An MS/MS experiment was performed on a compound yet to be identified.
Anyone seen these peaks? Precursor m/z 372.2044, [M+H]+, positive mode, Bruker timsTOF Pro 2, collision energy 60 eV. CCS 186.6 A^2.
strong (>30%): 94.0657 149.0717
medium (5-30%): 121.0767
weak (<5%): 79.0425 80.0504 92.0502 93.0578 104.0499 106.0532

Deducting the [M+H]+ adduct from the precursor gives 372.2044 - 1.0073 = 371.1971 Da.
Mass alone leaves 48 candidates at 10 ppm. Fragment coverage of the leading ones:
C16H26FN5O4 +0.6 ppm, 100%
C17H30N3O4P -0.7 ppm, 100%
C17H22FN9 -3.0 ppm, 100%
C19H25N5O3 +3.7 ppm, 100%
C24H25N3O -7.1 ppm, 100%
Fragments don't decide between C19H25N5O3 and C17H22FN9 here. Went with C19H25N5O3 (+3.7 ppm, RDBE 10).
The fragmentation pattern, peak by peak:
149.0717 C8H9N2O+, loss of C11H17N3O2
121.0767 C7H9N2+, loss of C12H17N3O3
94.0657 C6H8N+, loss of C13H18N4O3
93.0578 C6H7N+, loss of C13H19N4O3
79.0425 C5H5N+, loss of C14H21N4O3
Give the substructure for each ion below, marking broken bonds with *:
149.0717 *C(=O)c1ccc(N(C)C)nc1
121.0767 *c1ccc(N(C)C)nc1
79.0425 *c1ccc(*)nc1
Assigned: N,N-dimethyl-5-(2-{5-[(2R)-oxolan-2-yl]-1,3,4-oxadiazol-2-yl}piperidine-1-carbonyl)pyridin-2-amine / C19H25N5O3 / CN(C)c1ccc(C(=O)N2CCCCC2c2nnc(C3CCCO3)o2)cn1
FYI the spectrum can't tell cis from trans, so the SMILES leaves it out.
